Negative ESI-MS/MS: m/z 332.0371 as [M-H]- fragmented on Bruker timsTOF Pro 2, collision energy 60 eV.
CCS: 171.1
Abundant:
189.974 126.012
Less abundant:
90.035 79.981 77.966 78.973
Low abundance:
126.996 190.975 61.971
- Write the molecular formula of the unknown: C13H16ClNO5S
- 2D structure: c1c(Cl)cccc1S(=O)(=O)NCC1(C(=O)O)CCOCC1
